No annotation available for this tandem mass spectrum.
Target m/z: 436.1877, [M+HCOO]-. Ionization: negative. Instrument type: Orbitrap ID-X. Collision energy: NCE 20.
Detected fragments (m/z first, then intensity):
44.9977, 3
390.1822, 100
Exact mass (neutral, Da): 391.1896
Can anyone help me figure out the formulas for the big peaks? 390.1822 C23H24N3O3-
Propose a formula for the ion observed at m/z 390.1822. C23H24N3O3-
Write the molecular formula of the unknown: C23H25N3O3
Identify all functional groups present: amide; lactam; benzene ring; piperidine
Can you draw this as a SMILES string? Cc1ccc(C(=O)N2CCC(NC(=O)Cc3ccc4c(c3)NC(=O)C4)CC2)cc1
